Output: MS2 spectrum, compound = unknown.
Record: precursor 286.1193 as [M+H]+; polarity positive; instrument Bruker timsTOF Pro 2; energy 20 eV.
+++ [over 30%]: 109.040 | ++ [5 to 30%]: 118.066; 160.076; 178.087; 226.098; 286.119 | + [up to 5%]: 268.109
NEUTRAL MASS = 285.1113
PRECURSOR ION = C15H16N3O3+
FRAGMENTS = 226.098 C13H12N3O+; 178.087 C10H12NO2+; 160.076 C10H10NO+; 118.066 C8H8N+; 109.040 C5H5N2O+
NEUTRAL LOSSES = C2H4O2 (acetic acid) to 226.098
FORMULA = C15H15N3O3
RDBE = 10
GROUPS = carboxylic acid, amide, benzene ring, pyrazole
SMILES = O=C(O)CC1CN(C(=O)c2n[nH]cc2C)c2ccccc21
